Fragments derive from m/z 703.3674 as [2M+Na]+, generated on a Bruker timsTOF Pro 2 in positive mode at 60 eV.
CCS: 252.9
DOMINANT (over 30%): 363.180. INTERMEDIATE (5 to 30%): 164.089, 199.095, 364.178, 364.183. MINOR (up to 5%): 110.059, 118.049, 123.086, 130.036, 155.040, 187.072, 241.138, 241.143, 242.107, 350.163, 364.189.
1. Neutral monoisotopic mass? 340.1899
2. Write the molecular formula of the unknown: C19H24N4O2
3. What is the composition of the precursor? C38H48N8NaO4+
4. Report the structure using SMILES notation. Cc1cccc(OCC(=O)N2CCCN(c3cccnn3)CC2)c1C
